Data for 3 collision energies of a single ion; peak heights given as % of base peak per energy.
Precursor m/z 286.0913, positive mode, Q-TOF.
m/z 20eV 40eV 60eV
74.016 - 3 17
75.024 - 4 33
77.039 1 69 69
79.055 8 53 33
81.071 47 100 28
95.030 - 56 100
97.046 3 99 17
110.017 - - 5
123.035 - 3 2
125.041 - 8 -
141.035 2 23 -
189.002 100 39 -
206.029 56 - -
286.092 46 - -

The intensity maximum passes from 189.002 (C7H6FO3S+) at low energy to 95.030 (C6H4F+) at high energy.
1. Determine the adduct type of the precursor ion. [M+H]+
2. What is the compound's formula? C13H16FNO3S
3. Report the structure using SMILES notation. COc1c(F)cccc1S(=O)(=O)N1C2CCC1CC2
